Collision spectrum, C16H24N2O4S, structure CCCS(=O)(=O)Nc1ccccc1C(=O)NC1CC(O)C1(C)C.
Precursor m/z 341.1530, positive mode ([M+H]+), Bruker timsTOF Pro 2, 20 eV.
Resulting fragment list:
Peak m/z: 81.0700,98.0966,116.1073,119.0607,120.0445,162.0792,163.0866,165.9962,200.0741,217.1340,226.0539,228.0504,341.1534
RelativeIntensity: 0.07,0.07,0.38,0.06,0.07,0.21,0.14,0.12,0.02,0.02,1.00,0.07,0.43
assignment: C6H9+,C6H12N+,C6H14NO+,C7H7N2+,C7H6NO+,C9H10N2O+,C9H11N2O+,C7H4NO2S+,C9H14NO2S+,C13H17N2O+,C10H12NO3S+,-,C16H25N2O4S+
Collision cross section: 181.8
